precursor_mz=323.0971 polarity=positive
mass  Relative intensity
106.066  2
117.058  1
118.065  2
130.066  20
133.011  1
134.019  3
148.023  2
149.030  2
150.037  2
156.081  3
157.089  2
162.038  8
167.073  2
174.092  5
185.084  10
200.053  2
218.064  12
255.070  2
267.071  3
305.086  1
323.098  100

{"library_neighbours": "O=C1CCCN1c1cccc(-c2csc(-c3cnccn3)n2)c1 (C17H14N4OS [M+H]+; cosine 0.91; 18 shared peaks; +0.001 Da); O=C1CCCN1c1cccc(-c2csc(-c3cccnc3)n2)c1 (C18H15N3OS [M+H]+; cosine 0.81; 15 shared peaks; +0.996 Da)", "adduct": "[M+H]+", "candidate_formulas": "C17H14N4OS (+3.1 ppm), C16H16ClFN2O2 (+4.3 ppm), C14H10N8O2 (-8.8 ppm); 73 CHNOPSFCl formulas within 10 ppm", "formula": "C17H14N4OS", "name": "1-{4-[2-(pyrazin-2-yl)-1,3-thiazol-4-yl]phenyl}pyrrolidin-2-one", "smiles": "c1(N2CCCC2=O)ccc(-c2csc(-c3cnccn3)n2)cc1", "instrument": "Bruker timsTOF Pro 2", "collision_energy": "stepped 20/40/60 eV"}
